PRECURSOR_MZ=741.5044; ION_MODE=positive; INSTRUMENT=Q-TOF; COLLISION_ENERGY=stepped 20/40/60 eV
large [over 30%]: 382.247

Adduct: [2M+Na]+
Formula: C21H33N3O2
Precursor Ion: C42H66N6NaO4+
Rdbe: 7
